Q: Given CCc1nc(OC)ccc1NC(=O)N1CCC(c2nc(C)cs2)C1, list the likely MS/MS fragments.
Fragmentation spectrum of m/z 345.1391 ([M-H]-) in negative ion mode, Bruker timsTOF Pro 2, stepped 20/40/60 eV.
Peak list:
(121.041) 26
(136.064) 999
(140.108) 35
(151.088) 815
(163.051) 195
(345.139) 145
CCS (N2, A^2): 191.5
